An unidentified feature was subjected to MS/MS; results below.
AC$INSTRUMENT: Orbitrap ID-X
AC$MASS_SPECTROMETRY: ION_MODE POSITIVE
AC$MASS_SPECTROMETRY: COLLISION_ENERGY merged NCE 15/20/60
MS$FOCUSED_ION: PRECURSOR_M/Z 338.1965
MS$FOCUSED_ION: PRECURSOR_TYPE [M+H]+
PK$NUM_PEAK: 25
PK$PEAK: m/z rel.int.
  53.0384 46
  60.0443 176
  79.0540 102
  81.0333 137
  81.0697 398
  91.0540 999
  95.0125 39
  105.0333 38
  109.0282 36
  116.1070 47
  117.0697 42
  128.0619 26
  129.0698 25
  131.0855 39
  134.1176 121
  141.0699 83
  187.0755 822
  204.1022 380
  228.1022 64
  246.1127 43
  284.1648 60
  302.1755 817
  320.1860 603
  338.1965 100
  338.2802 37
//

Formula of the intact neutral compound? C18H27NO5
List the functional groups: amide; ketone; alcohol; benzene ring
Report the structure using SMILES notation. C(O)C(CC(C)(C)O)NC(=O)CC(O)CC(=O)Cc1ccccc1
